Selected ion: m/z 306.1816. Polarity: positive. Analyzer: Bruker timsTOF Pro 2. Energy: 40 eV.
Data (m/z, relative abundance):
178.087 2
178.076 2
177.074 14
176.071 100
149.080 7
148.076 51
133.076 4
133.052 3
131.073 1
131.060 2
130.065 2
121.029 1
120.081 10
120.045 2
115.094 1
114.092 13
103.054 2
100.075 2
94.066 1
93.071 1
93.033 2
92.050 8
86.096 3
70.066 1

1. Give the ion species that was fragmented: [M+H]+
2. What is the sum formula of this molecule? C16H23N3O3
3. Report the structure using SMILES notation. CCC(=O)Nc1cccc(C(=O)NCC2CN(C)CCO2)c1
